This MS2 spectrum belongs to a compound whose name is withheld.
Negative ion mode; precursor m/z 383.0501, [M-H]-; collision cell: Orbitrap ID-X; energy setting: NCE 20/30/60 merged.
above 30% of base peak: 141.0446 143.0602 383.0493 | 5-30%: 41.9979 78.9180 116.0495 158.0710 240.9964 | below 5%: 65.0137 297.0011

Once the [M-H]- adduct is accounted for, M = 383.0501 + 1.0073 = 384.0574 Da.
The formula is C18H17BrN4O (-3.1 ppm, RDBE 12).
How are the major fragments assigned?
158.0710 C9H8N3-, loss of C9H8BrNO
143.0602 C9H7N2-, loss of C9H9BrN2O
141.0446 C9H5N2-, loss of C9H11BrN2O
78.9180 Br-, loss of C18H16N4O; bromide
41.9979 CNO-, loss of C17H16BrN3; cyanate
Fragment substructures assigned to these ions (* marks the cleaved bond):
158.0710 *NN=Cc1c[nH]c2ccccc12
143.0602 *N=Cc1c[nH]c2ccccc12
141.0446 *N=Cc1c[nH]c2ccccc12
Conclusion: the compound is CC(Nc1ccc(Br)cc1)C(=O)NN=Cc1c[nH]c2ccccc12, formula C18H17BrN4O.
